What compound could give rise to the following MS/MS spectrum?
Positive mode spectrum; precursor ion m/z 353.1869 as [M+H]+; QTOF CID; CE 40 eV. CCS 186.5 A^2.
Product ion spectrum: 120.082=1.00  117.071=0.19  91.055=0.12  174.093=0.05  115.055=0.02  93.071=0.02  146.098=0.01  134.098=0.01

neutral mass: 352.1787
precursor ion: C21H25N2O3+
fragments: 174.093 C11H12NO+, 120.082 C8H10N+, 117.071 C9H9+, 91.055 C7H7+
diagnostic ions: 91.055 = benzyl/tropylium
formula: C21H24N2O3
rdbe: 11
groups: amide; lactam; alcohol; benzene ring
smiles: C1C(C(=O)NCC(CO)c2ccccc2)CC(=O)N1c1ccc(C)cc1
